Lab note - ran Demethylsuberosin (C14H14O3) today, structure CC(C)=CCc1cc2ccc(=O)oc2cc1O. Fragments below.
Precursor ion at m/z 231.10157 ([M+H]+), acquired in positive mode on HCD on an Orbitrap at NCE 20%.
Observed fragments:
124.05045 = 22; 145.10110 = 26; 171.08058 = 46; 175.03917 = 448; 231.10211 = 1000
